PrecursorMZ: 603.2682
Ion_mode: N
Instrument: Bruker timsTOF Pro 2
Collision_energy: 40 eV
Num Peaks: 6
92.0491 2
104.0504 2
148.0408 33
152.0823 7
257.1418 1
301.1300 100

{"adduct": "[2M-H]-", "formula": "C15H18N4O3", "smiles": "CC(C)n1cc(C(=O)NC(Cc2ccncc2)C(=O)O)cn1"}
